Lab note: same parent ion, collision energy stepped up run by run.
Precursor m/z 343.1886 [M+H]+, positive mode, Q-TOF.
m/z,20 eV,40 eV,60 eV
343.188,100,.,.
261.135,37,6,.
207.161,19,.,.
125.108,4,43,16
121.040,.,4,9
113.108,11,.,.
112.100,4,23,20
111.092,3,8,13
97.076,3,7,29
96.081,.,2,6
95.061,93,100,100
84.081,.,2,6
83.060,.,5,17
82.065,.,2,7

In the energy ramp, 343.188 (C17H23N6O2+) starts as the base peak and 95.061 (C5H7N2+) ends as it.
What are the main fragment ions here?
261.135 C13H17N4O2+, 207.161 C11H19N4+, 125.108 C7H13N2+, 113.108 C6H13N2+, 112.100 C6H12N2+, 111.092 C6H11N2+, 97.076 C5H9N2+, 95.061 C5H7N2+
Molecular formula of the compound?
C17H22N6O2
Propose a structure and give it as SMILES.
o1cccc1-c1noc(CN2CCN(Cc3nccn3C)C(C)C2)n1
